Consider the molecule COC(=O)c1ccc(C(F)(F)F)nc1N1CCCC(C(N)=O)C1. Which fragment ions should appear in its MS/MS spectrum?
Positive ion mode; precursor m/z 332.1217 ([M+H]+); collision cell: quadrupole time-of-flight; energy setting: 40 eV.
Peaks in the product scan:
Product m/z	Int.
283.070	100
255.075	64
227.043	58
201.028	45
287.101	39
229.059	29
233.054	19
